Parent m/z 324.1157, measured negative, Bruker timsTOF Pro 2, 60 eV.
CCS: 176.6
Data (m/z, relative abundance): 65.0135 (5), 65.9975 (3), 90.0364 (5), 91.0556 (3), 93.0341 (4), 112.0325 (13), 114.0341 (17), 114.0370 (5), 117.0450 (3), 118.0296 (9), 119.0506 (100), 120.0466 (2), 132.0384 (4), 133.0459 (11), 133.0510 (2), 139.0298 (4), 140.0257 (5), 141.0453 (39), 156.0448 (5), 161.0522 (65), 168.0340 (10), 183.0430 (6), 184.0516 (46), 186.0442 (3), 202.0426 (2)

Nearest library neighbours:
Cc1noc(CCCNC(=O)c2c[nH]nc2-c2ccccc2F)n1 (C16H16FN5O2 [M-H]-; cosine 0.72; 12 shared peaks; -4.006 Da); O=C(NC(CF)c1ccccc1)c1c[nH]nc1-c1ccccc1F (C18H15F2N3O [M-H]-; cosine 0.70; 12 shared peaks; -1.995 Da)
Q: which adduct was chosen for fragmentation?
[M-H]-
Exact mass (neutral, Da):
325.1227
What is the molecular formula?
C18H16FN3O2
Substructure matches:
amide, phenol, benzene ring, pyrazole, aryl fluoride
Propose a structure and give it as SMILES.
CC(NC(=O)c1c[nH]nc1-c1ccccc1F)c1cccc(O)c1
